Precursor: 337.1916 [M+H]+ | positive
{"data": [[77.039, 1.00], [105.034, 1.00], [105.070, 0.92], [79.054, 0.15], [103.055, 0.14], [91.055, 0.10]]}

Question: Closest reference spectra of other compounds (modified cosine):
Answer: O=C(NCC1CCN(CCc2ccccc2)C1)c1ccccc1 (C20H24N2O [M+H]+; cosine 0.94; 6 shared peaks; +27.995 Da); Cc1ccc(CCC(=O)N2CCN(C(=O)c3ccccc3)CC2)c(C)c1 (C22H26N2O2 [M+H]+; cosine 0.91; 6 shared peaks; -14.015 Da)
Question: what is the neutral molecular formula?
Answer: C21H24N2O2
Question: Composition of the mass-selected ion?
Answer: C21H25N2O2+
Question: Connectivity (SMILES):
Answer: CC(CC(=O)N1CCN(C(=O)c2ccccc2)CC1)c1ccccc1
Question: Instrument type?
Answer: Bruker timsTOF Pro 2
Question: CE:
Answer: 60 eV
Question: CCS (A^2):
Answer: 183.2
